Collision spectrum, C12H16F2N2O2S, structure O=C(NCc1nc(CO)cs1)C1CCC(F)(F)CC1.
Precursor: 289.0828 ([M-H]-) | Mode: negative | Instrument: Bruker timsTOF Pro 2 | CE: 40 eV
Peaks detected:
|| m/z (Th) || I(rel) || assignment ||
|| 83.9918 || 17 || C3H2NS- ||
|| 95.9919 || 81 || C4H2NS- ||
|| 113.0174 || 7 || C4H5N2S- ||
|| 114.0030 || 100 ||  ||
|| 138.9970 || 9 || C5H3N2OS- ||
|| 169.0063 || 3 || C6H5N2O2S- ||
|| 269.0753 || 3 || C12H14FN2O2S- ||
CCS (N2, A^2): 166.1
